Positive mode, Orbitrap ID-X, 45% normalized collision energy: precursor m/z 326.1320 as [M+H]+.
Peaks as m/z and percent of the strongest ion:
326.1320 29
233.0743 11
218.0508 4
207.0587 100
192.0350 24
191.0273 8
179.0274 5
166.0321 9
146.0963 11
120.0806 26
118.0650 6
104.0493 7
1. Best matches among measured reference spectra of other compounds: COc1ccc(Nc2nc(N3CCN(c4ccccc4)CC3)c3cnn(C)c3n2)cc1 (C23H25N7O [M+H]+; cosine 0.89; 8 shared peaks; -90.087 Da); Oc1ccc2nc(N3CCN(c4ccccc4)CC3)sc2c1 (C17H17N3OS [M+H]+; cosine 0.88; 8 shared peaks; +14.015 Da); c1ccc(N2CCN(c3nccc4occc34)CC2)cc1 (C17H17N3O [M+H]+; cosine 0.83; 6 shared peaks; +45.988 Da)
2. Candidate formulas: C18H19N3OS (-0.5 ppm), C12H18F3N3O4 (-0.7 ppm), C20H20ClNO (+4.2 ppm), C11H16FN9S (+4.3 ppm), C19H20NO2P (+4.8 ppm); 22 CHNOPSFCl formulas within 5 ppm
3. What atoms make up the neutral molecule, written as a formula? C18H19N3OS
4. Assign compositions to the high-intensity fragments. 207.0587 C10H11N2OS+; 192.0350 C9H8N2OS+; 120.0806 C8H10N+
5. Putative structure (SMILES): COc1cccc2sc(N3CCN(c4ccccc4)CC3)nc12
6. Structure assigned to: 4-methoxy-2-(4-phenylpiperazin-1-yl)-1,3-benzothiazole
